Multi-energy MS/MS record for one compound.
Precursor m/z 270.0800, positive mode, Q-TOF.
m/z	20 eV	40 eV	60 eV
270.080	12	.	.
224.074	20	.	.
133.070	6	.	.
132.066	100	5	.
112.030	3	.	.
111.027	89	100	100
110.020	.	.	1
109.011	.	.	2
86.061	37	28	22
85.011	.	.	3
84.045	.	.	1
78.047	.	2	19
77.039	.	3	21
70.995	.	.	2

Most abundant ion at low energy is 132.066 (C5H10NO3+); at high energy it is 111.027 (C6H7S+).
- Precursor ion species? [M+H]+
- Major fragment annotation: 224.074 C11H14NO2S+; 132.066 C5H10NO3+; 111.027 C6H7S+; 86.061 C4H8NO+
- Elemental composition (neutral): C12H15NO4S
- Any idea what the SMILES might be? c1(C)ccc(CC(=O)N2CCOCC2C(=O)O)s1
- Library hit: 4-[2-(5-methylthiophen-2-yl)acetyl]morpholine-3-carboxylic acid
